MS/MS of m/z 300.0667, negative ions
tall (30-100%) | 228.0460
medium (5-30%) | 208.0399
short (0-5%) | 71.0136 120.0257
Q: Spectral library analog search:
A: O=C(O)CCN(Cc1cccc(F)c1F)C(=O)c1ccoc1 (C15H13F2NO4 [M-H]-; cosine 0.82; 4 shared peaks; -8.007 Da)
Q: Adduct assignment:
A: [M-H]-
Q: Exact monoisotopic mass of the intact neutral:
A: 301.0750
Q: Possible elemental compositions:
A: C19H11NO3 (+0.3 ppm), C11H12F5NO3 (+0.8 ppm), C14H12ClN5O (+3.1 ppm), C9H17F2N3O2S2 (+3.2 ppm), C16H12FNO4 (-3.5 ppm); 28 CHNOPSFCl formulas within 5 ppm
Q: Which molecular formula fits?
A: C16H12FNO4
Q: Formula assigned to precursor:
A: C16H11FNO4-
Q: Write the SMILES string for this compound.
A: CC(Oc1ccc(Oc2ccc(C#N)cc2F)cc1)C(=O)O
Q: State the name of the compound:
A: Cyhalofop
Q: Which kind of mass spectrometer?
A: Orbitrap ID-X
Q: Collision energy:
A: NCE 20%
